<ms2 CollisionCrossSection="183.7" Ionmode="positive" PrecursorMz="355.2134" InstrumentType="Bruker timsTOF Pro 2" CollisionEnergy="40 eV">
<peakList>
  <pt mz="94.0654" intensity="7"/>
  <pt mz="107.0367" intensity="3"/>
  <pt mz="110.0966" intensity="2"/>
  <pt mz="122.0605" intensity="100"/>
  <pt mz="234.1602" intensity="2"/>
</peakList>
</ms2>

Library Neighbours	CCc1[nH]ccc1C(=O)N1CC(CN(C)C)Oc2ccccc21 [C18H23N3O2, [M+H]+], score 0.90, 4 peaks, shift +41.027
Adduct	[M+H]+
Candidate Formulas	C20H26N4O2 (+1.5 ppm), C15H24F2N8 (-8.7 ppm), C16H22N10 (+9.1 ppm); 41 CHNOPSFCl formulas within 10 ppm
Formula	C20H26N4O2
Fragments	122.0605 C7H8NO+, 94.0654 C6H8N+
Smiles	CCc1[nH]ccc1C(=O)N1CC2CCCC2(c2nc(CC3CC3)no2)C1
